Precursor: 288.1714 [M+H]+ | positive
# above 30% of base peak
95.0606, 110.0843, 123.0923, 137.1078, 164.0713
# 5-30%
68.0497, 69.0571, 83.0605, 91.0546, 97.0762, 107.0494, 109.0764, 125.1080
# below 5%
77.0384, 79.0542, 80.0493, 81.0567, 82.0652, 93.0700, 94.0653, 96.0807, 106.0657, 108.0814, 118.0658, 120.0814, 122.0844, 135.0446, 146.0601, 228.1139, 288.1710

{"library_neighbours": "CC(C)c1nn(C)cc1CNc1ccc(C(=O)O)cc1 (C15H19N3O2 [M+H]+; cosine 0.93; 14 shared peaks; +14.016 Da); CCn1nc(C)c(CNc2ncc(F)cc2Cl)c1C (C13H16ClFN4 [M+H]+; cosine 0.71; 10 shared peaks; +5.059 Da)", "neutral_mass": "287.1634", "formula": "C16H21N3O2", "rdbe": "8", "smiles": "Cc1cc(C(=O)O)ccc1NCc1cn(C)nc1C(C)C", "instrument": "Bruker timsTOF Pro 2", "collision_energy": "40 eV", "ccs": "177.9"}
